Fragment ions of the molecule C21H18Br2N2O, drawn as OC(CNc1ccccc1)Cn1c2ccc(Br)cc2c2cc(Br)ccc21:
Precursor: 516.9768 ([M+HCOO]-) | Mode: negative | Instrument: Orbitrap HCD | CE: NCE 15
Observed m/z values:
m/z: 44.9978 78.9186 134.0608 321.8866 452.9591 470.9695 516.9753
Relative: 100 9 19 20 27 29 67
assignment: - [Br-] [C8H8NO-] [C12H6Br2N-] [C21H15Br2N2-] [C21H17Br2N2O-] -
